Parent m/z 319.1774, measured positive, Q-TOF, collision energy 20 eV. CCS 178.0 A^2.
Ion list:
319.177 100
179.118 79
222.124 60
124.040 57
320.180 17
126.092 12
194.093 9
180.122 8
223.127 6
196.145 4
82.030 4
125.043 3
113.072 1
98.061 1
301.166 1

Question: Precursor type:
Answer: [M+H]+
Question: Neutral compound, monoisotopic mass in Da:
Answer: 318.1692
Question: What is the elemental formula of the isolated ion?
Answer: C16H23N4O3+
Question: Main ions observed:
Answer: 222.124 C11H16N3O2+; 179.118 C10H15N2O+; 124.040 C6H6NO2+
Question: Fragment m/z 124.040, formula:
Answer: C6H6NO2+
Question: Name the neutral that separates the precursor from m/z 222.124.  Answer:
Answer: C5H7NO
Question: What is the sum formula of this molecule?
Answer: C16H22N4O3
Question: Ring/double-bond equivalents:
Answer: 8
Question: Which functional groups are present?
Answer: amide
Question: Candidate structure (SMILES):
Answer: CCc1nnc(CC2CCC(NC(=O)c3c(C)noc3C)C2)o1
Question: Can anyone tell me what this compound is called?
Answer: N-[(1S,3R)-3-[(5-ethyl-1,3,4-oxadiazol-2-yl)methyl]cyclopentyl]-3,5-dimethyl-1,2-oxazole-4-carboxamide
